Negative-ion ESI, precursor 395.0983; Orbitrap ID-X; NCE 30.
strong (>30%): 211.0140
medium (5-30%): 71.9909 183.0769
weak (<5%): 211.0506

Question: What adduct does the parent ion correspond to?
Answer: [M-H]-
Question: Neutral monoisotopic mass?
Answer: 396.1068
Question: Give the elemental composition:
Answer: C17H18F2N4O3S
Question: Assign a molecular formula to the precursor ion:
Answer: C17H17F2N4O3S-
Question: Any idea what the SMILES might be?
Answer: COC1CC(C(N)=O)N(CC(=O)Nc2nc(-c3ccc(F)c(F)c3)cs2)C1
